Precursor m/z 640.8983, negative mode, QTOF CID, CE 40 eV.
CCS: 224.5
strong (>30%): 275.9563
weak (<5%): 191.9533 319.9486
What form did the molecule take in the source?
[2M-H]-
Provide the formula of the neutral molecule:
C10H8ClNO5S2
What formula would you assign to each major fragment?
275.9563 C9H7ClNO3S2-
Substructures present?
carboxylic acid, sulfonamide, furan, thiophene, aryl chloride
Please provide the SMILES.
O=C(O)c1cc(S(=O)(=O)NCc2ccc(Cl)o2)cs1
